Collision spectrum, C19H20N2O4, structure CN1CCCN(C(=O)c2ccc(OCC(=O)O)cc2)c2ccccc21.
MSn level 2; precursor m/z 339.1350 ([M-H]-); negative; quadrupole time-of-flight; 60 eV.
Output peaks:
# HIGH [over 30%]
92.0270 [C6H4O-]
# MID [5 to 30%]
117.0452 [C7H5N2-] 118.0654 [C8H8N-] 120.0210 [C7H4O2-] 121.0293 [C7H5O2-] 131.0612 [C8H7N2-] 157.0772 [C10H9N2-] 161.1076 [C10H13N2-]
Collision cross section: 184.8
